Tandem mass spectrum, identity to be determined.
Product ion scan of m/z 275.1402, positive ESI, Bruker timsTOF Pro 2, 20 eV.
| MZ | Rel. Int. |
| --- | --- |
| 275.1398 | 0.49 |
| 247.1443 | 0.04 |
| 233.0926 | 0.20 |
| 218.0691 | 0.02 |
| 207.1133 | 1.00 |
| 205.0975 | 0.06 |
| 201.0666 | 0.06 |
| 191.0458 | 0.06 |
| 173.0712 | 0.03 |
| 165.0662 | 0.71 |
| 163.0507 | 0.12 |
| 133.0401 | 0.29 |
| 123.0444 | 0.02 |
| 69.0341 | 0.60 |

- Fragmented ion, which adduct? [M+H]+
- Composition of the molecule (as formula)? C15H18N2O3
- Proposed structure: COc1cc(-c2noc(C3CC3)n2)ccc1OC(C)C
- Library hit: 5-cyclopropyl-3-[3-methoxy-4-(propan-2-yloxy)phenyl]-1,2,4-oxadiazole
